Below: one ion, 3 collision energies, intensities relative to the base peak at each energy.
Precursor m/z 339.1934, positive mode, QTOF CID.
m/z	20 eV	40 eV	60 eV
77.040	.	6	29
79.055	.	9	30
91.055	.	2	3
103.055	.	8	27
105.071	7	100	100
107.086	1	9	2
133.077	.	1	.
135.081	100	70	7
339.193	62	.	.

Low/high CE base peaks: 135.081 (C9H11O+) / 105.071 (C8H9+).
What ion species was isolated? [M+H]+
What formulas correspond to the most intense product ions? 135.081 C9H11O+, 105.071 C8H9+, 103.055 C8H7+, 79.055 C6H7+, 77.040 C6H5+
Which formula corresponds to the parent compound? C18H22N6O
SMILES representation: COc1ccc(C)cc1CN1CCN(c2ccc3nncn3n2)CC1
